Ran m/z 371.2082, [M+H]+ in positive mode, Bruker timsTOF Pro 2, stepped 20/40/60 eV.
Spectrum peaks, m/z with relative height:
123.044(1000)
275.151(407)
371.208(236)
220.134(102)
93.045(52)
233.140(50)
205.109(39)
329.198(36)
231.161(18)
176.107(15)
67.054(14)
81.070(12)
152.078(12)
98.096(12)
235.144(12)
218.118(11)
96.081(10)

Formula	C20H26N4O3
Smiles	CC(=O)N(Cc1cncnc1)C1CCCN(C(=O)c2oc(C)cc2C)CC1
